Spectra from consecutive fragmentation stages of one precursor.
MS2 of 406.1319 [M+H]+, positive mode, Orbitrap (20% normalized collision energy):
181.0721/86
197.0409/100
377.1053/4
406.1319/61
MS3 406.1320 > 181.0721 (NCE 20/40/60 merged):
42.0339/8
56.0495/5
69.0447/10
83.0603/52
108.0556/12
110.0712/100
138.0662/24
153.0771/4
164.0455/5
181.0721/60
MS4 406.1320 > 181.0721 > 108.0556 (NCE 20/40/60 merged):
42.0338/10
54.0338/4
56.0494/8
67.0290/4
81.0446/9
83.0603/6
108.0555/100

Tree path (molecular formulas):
C18H18F2N5O4+ -(C11H9F2NO2)-> C7H9N4O2+ -(C2H3NO2)-> C5H6N3+
Q: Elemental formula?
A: C18H17F2N5O4
Q: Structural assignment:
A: Cn1ccnc1C1(CNC(=O)c2ccc(OC3CC3(F)F)cc2)NC(=O)NC1=O
